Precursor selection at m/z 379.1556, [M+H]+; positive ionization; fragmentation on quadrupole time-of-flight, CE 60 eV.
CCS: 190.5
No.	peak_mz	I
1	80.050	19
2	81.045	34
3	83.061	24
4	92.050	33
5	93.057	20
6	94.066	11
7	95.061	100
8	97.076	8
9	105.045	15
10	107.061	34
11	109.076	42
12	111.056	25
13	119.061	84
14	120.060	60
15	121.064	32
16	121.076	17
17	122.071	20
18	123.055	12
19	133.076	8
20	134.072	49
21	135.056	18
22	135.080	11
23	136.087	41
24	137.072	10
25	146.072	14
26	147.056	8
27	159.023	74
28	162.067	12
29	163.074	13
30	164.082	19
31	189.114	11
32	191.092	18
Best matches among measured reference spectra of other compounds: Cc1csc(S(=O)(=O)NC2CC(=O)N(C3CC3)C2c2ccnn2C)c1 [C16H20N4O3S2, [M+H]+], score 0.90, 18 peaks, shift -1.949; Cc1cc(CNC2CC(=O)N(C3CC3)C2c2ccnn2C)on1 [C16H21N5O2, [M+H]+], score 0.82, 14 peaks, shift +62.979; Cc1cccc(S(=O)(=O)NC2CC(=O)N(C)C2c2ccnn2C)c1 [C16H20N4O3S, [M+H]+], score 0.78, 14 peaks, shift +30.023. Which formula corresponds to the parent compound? C16H22N6O3S. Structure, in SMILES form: Cc1c(S(=O)(=O)NC2CC(=O)N(C3CC3)C2c2ccnn2C)cnn1C.
